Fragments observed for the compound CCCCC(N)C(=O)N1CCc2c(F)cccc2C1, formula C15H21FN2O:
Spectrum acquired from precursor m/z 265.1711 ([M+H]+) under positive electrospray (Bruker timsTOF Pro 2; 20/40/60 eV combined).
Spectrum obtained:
low [<5%] at m/z 69.0699, 132.0812, 135.0616.
mid [5-30%] at m/z 117.0582, 123.0615, 265.1705.
high [>30%] at m/z 86.0967, 152.0877.
Ion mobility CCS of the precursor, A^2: 164.0
